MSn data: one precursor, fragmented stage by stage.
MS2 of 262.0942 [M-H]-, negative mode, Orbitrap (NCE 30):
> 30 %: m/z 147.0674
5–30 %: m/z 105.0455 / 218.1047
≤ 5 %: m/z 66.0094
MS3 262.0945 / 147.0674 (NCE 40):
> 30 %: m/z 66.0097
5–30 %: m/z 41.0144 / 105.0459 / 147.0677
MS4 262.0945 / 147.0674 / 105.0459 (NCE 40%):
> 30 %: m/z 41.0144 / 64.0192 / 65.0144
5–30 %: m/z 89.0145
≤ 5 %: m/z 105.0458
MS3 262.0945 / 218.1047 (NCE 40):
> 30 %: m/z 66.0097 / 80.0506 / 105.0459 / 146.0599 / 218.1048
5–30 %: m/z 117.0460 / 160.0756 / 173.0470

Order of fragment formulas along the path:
C11H12N5O3-, minus C4H5NO3 gives C7H7N4-, minus CH2N2 gives C6H5N2-
C11H12N5O3-, minus CO2 gives C10H12N5O-
FORMULA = C11H13N5O3
SMILES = Cc1cc(C)n2nc(C(=O)N(C)CC(=O)O)nc2n1
